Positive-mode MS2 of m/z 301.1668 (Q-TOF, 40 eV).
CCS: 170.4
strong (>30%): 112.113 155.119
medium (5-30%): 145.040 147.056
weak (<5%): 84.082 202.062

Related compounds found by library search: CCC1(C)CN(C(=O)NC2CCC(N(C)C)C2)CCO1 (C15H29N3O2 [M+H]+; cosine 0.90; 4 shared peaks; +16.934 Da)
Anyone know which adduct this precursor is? [M+H]+
Anyone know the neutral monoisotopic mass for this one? 300.1586
Formulas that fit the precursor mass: C10H26Cl2N6 (-0.3 ppm), C13H21FN4O3 (-0.8 ppm), C16H20N4O2 (+3.0 ppm), C12H26ClFN2O3 (-6.9 ppm), C11H20F4N4O (+7.3 ppm); 25 CHNOPSFCl formulas within 10 ppm
Top-ranked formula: C16H20N4O2
What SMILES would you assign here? c1(C(=O)NCCC2CCNCC2)nc2ccccc2c(=O)[nH]1
Q: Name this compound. 4-oxo-N-[2-(piperidin-4-yl)ethyl]-3,4-dihydroquinazoline-2-carboxamide
